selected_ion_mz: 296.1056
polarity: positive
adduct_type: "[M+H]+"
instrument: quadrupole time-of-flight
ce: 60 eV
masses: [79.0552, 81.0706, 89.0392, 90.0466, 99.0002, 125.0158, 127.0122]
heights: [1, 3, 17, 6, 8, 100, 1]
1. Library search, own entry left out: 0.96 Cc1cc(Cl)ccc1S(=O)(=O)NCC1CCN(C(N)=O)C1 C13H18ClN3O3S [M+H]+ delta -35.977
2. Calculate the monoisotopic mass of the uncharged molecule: 295.0975
3. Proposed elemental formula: C15H18ClNO3
4. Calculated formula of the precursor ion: C15H19ClNO3+
5. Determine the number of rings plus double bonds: 7
6. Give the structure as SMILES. O=C(O)C1CCCC(C(=O)NCc2ccccc2Cl)C1
